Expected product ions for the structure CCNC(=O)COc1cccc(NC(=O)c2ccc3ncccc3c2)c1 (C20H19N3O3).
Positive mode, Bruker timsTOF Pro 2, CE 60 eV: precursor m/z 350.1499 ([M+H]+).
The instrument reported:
77.0393 | 2
101.0392 | 8
128.0503 | 100
130.0646 | 4
143.0738 | 3
156.0453 | 43
168.0808 | 2
180.0820 | 3
196.0763 | 4
207.0925 | 7
235.0872 | 12
263.0813 | 3
CCS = 177.2
